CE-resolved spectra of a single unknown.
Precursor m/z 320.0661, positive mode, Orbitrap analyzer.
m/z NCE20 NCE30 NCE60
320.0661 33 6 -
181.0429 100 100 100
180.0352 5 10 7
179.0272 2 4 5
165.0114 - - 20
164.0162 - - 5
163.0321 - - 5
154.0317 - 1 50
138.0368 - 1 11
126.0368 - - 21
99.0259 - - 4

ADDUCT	[M+H]+
FORMULA	C15H11F2N3OS
NAME	3-[(2,6-difluorobenzylidene)amino]-5,6-dimethylthieno[2,3-d]pyrimidin-4(3H)-one
SMILES	Cc1sc2ncn(N=Cc3c(F)cccc3F)c(=O)c2c1C
